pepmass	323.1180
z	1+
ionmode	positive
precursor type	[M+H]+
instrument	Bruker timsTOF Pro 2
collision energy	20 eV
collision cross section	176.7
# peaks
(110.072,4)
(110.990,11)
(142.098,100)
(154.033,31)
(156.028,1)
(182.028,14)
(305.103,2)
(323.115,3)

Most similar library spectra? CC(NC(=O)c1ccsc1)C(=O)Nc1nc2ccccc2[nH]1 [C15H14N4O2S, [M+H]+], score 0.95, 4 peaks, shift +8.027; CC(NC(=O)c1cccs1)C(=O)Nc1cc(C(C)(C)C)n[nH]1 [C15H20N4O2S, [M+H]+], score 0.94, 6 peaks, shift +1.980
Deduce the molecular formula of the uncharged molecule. C14H18N4O3S
Determine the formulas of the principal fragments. 182.028 C8H8NO2S+, 154.033 C7H8NOS+, 142.098 C6H12N3O+, 110.990 C5H3OS+, 110.072 C5H8N3+
Compound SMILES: COCCn1ccc(NC(=O)C(C)NC(=O)c2cccs2)n1
